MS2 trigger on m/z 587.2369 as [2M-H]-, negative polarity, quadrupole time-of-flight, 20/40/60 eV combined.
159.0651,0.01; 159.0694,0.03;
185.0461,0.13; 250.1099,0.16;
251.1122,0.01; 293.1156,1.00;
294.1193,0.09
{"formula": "C15H14N6O", "fragments": "293.1156 C15H13N6O-; 185.0461 C9H5N4O-", "smiles": "O=C(Nc1cccc(-c2nnc[nH]2)c1)c1n[nH]c2c1CCC2"}
